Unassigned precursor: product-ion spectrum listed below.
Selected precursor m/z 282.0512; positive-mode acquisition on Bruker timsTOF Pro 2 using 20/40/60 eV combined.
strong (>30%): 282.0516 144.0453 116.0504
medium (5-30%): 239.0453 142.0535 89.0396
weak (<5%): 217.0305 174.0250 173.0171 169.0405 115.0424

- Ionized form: [M+H]+
- Which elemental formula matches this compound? C12H9F2N3OS
- Which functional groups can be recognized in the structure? thioether; benzene ring; indole
- Write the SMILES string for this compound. FC(F)CSc1nnc(-c2c[nH]c3ccccc23)o1
